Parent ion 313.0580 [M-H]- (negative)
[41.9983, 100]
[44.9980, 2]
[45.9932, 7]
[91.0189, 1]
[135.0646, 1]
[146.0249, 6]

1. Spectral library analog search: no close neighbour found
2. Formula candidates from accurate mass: C14H10N4O5 (+0.5 ppm), C17H15ClN2S (+2.6 ppm), C9H19ClN4O2S2 (+4.7 ppm); 37 CHNOPSFCl formulas within 5 ppm
3. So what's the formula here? C14H10N4O5
4. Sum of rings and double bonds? 12
5. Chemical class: Azolidines / Imidazolidines
6. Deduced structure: c1(-c2ccc(C=NN3CC(=O)NC3=O)o2)ccc([N+](=O)[O-])cc1
7. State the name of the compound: dantrolene
8. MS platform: Orbitrap ID-X
9. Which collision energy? 60% (normalized)
